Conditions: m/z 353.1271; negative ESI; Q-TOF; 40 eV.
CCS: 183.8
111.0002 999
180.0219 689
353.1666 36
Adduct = [M+HCOO]-
Formula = C16H21ClN2O2
Smiles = CC(NC(=O)NC1CC12CCOCC2)c1ccc(Cl)cc1
